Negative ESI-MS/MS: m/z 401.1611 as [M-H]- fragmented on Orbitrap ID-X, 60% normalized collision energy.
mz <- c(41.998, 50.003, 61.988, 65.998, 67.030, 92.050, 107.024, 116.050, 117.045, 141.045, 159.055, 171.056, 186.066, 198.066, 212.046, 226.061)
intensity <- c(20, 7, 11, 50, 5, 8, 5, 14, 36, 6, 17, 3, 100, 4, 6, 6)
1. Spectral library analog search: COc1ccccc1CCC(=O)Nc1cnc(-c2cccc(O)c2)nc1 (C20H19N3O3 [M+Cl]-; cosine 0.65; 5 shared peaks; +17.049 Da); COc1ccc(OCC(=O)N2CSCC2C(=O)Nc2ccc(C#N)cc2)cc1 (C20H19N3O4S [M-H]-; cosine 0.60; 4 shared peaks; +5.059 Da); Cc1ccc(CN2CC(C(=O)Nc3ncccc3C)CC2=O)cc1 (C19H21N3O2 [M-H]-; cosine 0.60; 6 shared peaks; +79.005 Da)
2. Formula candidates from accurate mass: C9H24F5N8O2P (+0.9 ppm), C23H22N4O3 (-2.0 ppm), C17H36Cl2N2S2 (-3.3 ppm), C16H22N10OS (-3.7 ppm), C16H28F2O9 (-4.4 ppm); 64 CHNOPSFCl formulas within 5 ppm
3. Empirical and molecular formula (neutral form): C23H22N4O3
4. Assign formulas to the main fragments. 226.061 C12H8N3O2-, 212.046 C11H6N3O2-, 186.066 C10H8N3O-, 116.050 C8H6N-, 41.998 CNO-
5. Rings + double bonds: 15
6. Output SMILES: CCOC(=O)c1nn(-c2ccccc2)c(=O)cc1NCCc1c[nH]c2ccccc12
